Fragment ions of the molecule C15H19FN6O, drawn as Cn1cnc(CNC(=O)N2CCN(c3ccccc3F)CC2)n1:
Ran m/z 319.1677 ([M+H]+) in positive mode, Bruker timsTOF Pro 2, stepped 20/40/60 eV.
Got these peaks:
below 5%: 91.055 109.046 117.058 118.066 122.041 165.083 179.098 | 5-30%: 96.056 139.062 207.093 | above 30% of base peak: 138.072 181.114
